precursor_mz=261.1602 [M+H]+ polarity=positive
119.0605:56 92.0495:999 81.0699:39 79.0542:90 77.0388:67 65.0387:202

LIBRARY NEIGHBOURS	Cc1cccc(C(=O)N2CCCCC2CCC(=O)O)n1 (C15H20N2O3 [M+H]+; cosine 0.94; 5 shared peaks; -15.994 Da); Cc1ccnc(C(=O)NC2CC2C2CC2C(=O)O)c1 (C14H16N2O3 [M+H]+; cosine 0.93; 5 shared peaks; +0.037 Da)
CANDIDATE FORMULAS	C8H20N8S (-0.9 ppm), C15H20N2O2 (+1.7 ppm), C13H25O3P (-4.6 ppm), C14H25ClO2 (-5.3 ppm); 8 CHNOPSFCl formulas within 10 ppm
FORMULA	C15H20N2O2
FRAGMENTS	119.0605 C7H7N2+; 92.0495 C6H6N+; 81.0699 C6H9+; 79.0542 C6H7+; 77.0388 C6H5+; 65.0387 C5H5+
SMILES	Cc1cccc(C(=O)N2CCOC3(CCCC3)C2)n1
INSTRUMENT	Bruker timsTOF Pro 2
COLLISION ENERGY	60 eV
CCS	162.2
